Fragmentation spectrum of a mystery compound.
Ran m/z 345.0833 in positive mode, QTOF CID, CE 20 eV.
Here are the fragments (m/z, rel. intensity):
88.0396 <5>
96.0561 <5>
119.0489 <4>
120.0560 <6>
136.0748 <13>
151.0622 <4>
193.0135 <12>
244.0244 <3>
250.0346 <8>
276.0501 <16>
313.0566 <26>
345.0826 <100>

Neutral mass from [M+H]+: 345.0833 - 1.0073 = 344.0760 Da.
Mass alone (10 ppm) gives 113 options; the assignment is C13H14F2N4O3S, error +1.6 ppm, RDBE 8.
Taking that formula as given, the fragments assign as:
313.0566 C12H11F2N4O2S+, loss of methanol (CH4O)
276.0501 C11H12F2NO3S+, loss of C2H3N3
250.0346 C9H10F2NO3S+, loss of C4H5N3
120.0560 C6H6N3+, loss of C7H9F2NO3S
96.0561 C4H6N3+, loss of C9H9F2NO3S
Fragment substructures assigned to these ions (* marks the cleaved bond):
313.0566 *C1CC(c2ncn[nH]2)N(S(=O)(=O)c2cccc(F)c2F)C1
276.0501 *C1CC(OC)CN1S(=O)(=O)c1cccc(F)c1F
250.0346 *C(CN(*)S(=O)(=O)c1cccc(F)c1F)OC
96.0561 *CC(*)c1ncn[nH]1
Conclusion: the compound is COC1CC(c2ncn[nH]2)N(S(=O)(=O)c2cccc(F)c2F)C1, formula C13H14F2N4O3S.
